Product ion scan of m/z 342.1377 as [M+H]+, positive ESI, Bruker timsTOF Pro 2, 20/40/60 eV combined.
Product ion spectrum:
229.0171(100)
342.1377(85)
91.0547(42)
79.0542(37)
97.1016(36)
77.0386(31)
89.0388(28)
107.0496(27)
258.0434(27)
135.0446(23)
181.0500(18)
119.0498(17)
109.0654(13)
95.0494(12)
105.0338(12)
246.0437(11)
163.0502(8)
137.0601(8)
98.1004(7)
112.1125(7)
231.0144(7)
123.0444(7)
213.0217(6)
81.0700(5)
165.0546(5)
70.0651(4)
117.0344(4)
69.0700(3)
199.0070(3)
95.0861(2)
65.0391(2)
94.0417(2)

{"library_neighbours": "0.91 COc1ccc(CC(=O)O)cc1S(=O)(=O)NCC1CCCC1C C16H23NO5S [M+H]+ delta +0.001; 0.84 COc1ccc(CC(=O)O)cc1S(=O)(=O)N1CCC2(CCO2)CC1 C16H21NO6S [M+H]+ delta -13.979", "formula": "C16H23NO5S", "precursor_ion": "C16H24NO5S+", "groups": "carboxylic acid, methoxy, sulfonamide, benzene ring, pyrrolidine", "smiles": "COc1ccc(CC(=O)O)cc1S(=O)(=O)N1CCCC1C(C)C", "name": "2-(4-methoxy-3-{[2-(propan-2-yl)pyrrolidin-1-yl]sulfonyl}phenyl)acetic acid"}
